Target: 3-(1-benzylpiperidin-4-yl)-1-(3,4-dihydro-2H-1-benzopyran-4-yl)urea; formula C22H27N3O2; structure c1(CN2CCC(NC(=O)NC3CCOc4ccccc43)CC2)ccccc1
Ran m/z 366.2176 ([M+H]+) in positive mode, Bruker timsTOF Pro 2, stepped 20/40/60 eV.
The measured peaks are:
91.0549, 83% [C7H7+] | 103.0553, 7% [C8H7+] | 105.0707, 55% [C8H9+] | 133.0657, 82% [C9H9O+] | 174.1286, 47% [C12H16N+] | 191.1550, 35% [C12H19N2+] | 217.1340, 16% [C13H17N2O+] | 366.2183, 100% [C22H28N3O2+]
